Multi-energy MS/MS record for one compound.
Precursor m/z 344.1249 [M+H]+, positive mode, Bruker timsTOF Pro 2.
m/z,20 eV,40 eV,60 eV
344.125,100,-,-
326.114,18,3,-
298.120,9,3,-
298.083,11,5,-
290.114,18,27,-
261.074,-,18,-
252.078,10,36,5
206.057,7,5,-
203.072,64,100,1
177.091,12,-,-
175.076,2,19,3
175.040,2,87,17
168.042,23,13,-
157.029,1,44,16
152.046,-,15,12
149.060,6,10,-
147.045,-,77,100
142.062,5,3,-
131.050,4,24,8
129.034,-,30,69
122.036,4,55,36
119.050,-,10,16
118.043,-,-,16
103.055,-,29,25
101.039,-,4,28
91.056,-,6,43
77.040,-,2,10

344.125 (C17H18N3O5+) rules the low-energy spectrum, and 147.045 (C9H7O2+) rules the high-energy one.
{"formula": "C17H17N3O5", "smiles": "O=C(Nc1ccn(CC(=O)O)n1)C1=Cc2cccc(OCC)c2OC1"}
